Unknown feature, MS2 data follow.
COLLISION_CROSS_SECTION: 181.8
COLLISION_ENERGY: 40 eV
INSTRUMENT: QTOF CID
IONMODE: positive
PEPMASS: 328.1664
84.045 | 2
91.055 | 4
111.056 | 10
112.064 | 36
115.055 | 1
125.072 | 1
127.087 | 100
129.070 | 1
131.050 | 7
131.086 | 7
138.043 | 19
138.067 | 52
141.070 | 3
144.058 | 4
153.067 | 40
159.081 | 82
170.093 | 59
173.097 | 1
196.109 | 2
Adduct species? [M+H]+
Calculate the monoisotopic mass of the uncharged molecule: 327.1583
Interpreted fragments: 170.093 C7H12N3O2+; 159.081 C11H11O+; 153.067 C7H9N2O2+; 138.067 C6H8N3O+; 138.043 C6H6N2O2+; 127.087 C6H11N2O+; 112.064 C5H8N2O+; 111.056 C5H7N2O+
What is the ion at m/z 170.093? C7H12N3O2+
To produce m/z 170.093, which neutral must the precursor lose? C11H10O
What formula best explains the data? C18H21N3O3
Degree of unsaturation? 10
Substructure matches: amide, methoxy, benzene ring, furan, pyrazole
What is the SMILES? c1cccc2c(C)c(C(C)NC(=O)c3c(C)nn(C)c3OC)oc12
